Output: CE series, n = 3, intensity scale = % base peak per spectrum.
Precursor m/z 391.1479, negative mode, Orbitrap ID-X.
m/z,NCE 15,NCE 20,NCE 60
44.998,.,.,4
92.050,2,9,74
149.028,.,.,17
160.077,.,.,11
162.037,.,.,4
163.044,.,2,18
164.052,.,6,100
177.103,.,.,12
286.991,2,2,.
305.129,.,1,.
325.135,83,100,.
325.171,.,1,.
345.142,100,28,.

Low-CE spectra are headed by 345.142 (C19H19F2N2O2-); high-CE spectra are headed by 164.052 (C9H7FNO-).
1. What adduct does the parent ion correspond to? [M+HCOO]-
2. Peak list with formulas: 345.142 C19H19F2N2O2-; 325.135 C19H18FN2O2-; 177.103 C10H13N2O-; 164.052 C9H7FNO-; 163.044 C9H6FNO-; 160.077 C10H10NO-; 149.028 C8H4FNO-; 92.050 C6H6N-
3. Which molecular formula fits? C19H20F2N2O2
4. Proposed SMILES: CC(C(=O)NC(C)(C)C(=O)Nc1ccccc1)c1c(F)cccc1F
